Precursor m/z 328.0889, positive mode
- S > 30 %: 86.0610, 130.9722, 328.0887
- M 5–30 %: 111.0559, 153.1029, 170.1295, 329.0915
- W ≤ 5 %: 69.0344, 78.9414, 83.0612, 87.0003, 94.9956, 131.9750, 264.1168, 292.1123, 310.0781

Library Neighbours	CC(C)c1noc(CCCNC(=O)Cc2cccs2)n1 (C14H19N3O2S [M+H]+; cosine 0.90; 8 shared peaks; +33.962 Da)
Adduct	[M+H]+
Candidate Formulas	C11H19ClFN3O3S (-1.1 ppm), C12H17N5O2S2 (-2.3 ppm), C14H18ClN3O2S (+2.4 ppm), C7H17F3N3O6P (+2.8 ppm), C12H17F3NO4P (-9.5 ppm); 73 CHNOPSFCl formulas within 10 ppm
Formula	C14H18ClN3O2S
Fragments	170.1295 C8H16N3O+, 153.1029 C8H13N2O+, 130.9722 C5H4ClS+, 111.0559 C5H7N2O+, 86.0610 C4H8NO+
Smiles	C(CCNC(=O)Cc1ccc(Cl)s1)c1nc(C(C)C)no1
Instrument	Bruker timsTOF Pro 2
Collision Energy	20/40/60 eV combined
Ccs	177.5
